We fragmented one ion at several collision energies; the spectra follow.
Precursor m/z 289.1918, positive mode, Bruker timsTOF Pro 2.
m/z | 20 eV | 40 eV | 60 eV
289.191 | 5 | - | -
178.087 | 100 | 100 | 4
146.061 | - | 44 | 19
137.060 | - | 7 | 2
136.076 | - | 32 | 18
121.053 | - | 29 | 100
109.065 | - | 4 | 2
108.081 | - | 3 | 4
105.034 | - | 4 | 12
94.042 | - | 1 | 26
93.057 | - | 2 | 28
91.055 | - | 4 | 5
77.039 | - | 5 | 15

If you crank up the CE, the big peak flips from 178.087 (C10H12NO2+) to 121.053 (C7H7NO+).
Adduct: [M+H]+
Fragments: 178.087 C10H12NO2+, 146.061 C9H8NO+, 136.076 C8H10NO+, 121.053 C7H7NO+, 105.034 C7H5O+, 93.057 C6H7N+, 77.039 C6H5+
Formula: C17H24N2O2
Smiles: COc1ccc(CNC2CC3CCC2C3)cc1NC(C)=O
Name: N-{5-[({bicyclo[2.2.1]heptan-2-yl}amino)methyl]-2-methoxyphenyl}acetamide
